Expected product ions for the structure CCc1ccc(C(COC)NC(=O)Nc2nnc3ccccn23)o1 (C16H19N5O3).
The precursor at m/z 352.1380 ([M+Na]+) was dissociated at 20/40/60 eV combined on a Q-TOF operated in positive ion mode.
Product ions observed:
over 30%: 157.048, 175.074, 352.138
5 to 30%: 123.080, 153.091, 183.028, 192.100, 218.078
up to 5%: 91.052, 93.070, 192.107
